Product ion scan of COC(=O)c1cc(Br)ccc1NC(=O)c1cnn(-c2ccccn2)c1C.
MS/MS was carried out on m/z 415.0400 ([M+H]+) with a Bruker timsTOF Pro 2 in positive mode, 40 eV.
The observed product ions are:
[
[78.0338, 83]
[119.0604, 31]
[145.0399, 71]
[186.0666, 999]
[223.9350, 43]
]
